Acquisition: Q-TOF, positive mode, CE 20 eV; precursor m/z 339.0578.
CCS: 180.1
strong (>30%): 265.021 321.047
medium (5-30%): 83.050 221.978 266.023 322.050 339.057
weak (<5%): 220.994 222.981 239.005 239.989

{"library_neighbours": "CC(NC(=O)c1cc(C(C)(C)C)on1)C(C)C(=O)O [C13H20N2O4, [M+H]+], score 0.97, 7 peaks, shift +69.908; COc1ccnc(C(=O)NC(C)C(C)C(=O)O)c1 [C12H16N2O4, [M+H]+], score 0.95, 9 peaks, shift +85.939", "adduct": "[M+H]+", "formula": "C15H15ClN2O3S", "groups": "carboxylic acid; amide; benzene ring; thiazole; aryl chloride", "smiles": "CC(NC(=O)c1csc(-c2ccc(Cl)cc2)n1)C(C)C(=O)O"}
